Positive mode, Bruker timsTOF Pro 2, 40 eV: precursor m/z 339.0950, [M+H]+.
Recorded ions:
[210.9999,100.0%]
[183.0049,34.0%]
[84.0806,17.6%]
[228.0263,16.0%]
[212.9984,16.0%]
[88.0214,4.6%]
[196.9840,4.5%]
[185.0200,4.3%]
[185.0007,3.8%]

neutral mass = 338.0871
fragments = 228.0263 C8H10N3OS2+, 210.9999 C8H7N2OS2+, 196.9840 C7H5N2OS2+, 183.0049 C7H7N2S2+, 84.0806 C5H10N+
formula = C14H18N4O2S2
smiles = CN(C)c1nc2sc(C(=O)NC3CCCCNC3=O)cc2s1
name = 2-(dimethylamino)-N-(2-oxoazepan-3-yl)thieno[2,3-d][1,3]thiazole-5-carboxamide
